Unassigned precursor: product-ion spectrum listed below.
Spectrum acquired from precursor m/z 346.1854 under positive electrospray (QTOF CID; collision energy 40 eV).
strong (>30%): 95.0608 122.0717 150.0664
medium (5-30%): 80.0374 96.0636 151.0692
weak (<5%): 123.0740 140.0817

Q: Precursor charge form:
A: [M+H]+
Q: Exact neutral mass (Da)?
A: 345.1776
Q: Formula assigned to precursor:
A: C15H23F3N5O+
Q: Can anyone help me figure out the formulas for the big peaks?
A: 150.0664 C7H8N3O+; 122.0717 C6H8N3+; 80.0374 C4H4N2+
Q: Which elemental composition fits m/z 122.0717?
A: C6H8N3+
Q: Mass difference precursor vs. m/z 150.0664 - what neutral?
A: C8H15F3N2
Q: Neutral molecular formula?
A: C15H22F3N5O
Q: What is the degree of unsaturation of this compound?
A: 6
Q: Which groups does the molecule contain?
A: amide; tertiary amine; aniline nitrogen; trifluoromethyl
Q: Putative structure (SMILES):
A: CC1CN(CC(F)(F)F)CCN(C(=O)c2cnc(N(C)C)cn2)C1
